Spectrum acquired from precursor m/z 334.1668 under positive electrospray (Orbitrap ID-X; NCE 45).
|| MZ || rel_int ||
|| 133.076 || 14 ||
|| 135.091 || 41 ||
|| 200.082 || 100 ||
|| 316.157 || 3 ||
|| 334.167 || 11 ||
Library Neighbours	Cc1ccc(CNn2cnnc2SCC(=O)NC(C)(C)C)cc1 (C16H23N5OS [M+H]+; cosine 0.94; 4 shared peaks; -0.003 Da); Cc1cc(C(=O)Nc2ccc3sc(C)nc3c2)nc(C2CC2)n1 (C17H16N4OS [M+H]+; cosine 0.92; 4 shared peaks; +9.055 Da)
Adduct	[M+H]+
Neutral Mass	333.1590
Candidate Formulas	C19H19N5O (+1.7 ppm), C11H20F5N5O (+2.2 ppm), C13H26F3NO3S (+2.9 ppm), C15H27NO5S (-4.4 ppm); 19 CHNOPSFCl formulas within 5 ppm
Formula	C19H19N5O
Fragments	200.082 C11H10N3O+, 135.091 C8H11N2+, 133.076 C8H9N2+
Smiles	Cc1cc(NC(=O)c2ncnc3c2CCCC3)n(-c2ccccc2)n1
